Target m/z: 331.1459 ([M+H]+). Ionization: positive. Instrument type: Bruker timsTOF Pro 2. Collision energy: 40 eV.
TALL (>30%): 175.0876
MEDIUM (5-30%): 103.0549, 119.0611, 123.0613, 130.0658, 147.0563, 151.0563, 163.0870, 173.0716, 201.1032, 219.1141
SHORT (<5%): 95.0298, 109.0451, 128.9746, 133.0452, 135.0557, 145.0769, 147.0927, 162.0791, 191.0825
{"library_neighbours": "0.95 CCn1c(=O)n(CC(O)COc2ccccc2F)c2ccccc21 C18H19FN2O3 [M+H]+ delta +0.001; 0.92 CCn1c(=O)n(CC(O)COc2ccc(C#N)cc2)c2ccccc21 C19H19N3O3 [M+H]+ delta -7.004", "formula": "C18H19FN2O3", "precursor_ion": "C18H20FN2O3+", "smiles": "CCn1c(=O)n(CC(O)COc2ccc(F)cc2)c2ccccc21"}
